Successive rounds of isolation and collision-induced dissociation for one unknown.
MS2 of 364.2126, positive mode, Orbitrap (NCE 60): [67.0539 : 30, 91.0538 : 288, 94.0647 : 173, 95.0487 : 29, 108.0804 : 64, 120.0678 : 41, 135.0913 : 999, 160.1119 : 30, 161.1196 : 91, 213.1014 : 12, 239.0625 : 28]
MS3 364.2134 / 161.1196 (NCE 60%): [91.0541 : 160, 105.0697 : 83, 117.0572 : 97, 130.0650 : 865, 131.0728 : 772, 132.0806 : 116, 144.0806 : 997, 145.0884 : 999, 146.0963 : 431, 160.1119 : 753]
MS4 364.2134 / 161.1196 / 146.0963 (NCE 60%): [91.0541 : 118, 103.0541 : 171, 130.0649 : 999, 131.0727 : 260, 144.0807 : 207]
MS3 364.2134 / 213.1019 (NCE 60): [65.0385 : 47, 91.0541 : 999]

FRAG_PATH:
C21H26N5O+, minus C8H13N3 gives C13H13N2O+
Q: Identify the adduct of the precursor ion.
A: [M+H]+
Q: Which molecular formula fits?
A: C21H25N5O
Q: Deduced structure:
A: CCc1c(C(=O)NC2CCCc3nn(C)cc32)cnn1Cc1ccccc1
